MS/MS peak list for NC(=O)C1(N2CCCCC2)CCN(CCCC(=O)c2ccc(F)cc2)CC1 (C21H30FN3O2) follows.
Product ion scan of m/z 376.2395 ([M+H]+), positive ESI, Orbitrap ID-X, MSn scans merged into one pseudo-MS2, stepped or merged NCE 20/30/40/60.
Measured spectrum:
44.0131 15 CH2NO+
55.0541 7 C4H7+
75.0228 35 C6H3+
95.0291 4 C6H4F+
98.0599 39 C5H8NO+
113.0396 35
123.0239 100 C7H4FO+
123.0351 30
165.0710 76 C10H10FO+
262.1233 5 C15H17FNO2+
291.1501 26 C16H20FN2O2+
376.2393 22 C21H31FN3O2+
